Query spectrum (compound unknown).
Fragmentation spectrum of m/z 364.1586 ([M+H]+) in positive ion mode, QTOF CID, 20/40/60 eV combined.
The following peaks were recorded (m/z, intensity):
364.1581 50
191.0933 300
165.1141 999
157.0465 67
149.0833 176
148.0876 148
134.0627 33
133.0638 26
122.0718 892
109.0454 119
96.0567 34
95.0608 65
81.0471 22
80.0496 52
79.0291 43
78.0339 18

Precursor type [M+H]+; M(neutral) = 364.1586 - 1.0073 = 363.1513 Da.
Mass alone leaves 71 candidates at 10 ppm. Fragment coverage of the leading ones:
C18H23FN3O2P +0.4 ppm, 100%
C14H20F3N5O3 -1.4 ppm, 100%
C17H19F2N5O2 +1.8 ppm, 100%
C15H24F2N3O3P -2.8 ppm, 100%
C16H24ClF2N3O2 -3.3 ppm, 100%
No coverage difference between C17H19F2N5O2 and C14H20F3N5O3 was observed; formula = C17H19F2N5O2 (+1.8 ppm, RDBE 10).
Main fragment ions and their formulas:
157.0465 C8H7F2O+, loss of C9H13N5O
122.0718 C6H8N3+, loss of C11H12F2N2O2
109.0454 C7H6F+, loss of C10H14FN5O2
95.0608 C5H7N2+, loss of C12H13F2N3O2
80.0496 C5H6N+, loss of C12H14F2N4O2
Substructures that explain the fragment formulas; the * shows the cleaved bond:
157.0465 *Cc1ccccc1OC(F)F
Verdict: O=C(NCc1ccccc1OC(F)F)N1CCN(c2ncccn2)CC1 (formula C17H19F2N5O2).
